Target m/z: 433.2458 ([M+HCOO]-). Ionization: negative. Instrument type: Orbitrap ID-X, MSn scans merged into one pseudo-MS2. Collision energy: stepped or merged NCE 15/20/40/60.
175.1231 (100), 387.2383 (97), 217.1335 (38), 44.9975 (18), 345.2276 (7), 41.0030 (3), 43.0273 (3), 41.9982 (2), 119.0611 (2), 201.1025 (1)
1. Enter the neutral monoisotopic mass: 388.2474
2. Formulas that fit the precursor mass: C21H32N4O3 (+0.4 ppm), C11H30F2N10O3 (+1.4 ppm), C15H33N8O2P (+3.1 ppm); 20 CHNOPSFCl formulas within 5 ppm
3. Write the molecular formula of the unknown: C21H32N4O3
4. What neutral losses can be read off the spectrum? CH2O2 (formic acid from the adduct) to 387.2383
5. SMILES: CC(=O)Nc1ccc(C(=O)NCCCN2CCOCC2)c(N2CCCCC2)c1
6. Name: 4-ACETAMIDO-N-[3-(MORPHOLIN-4-YL)PROPYL]-2-(PIPERIDIN-1-YL)BENZAMIDE
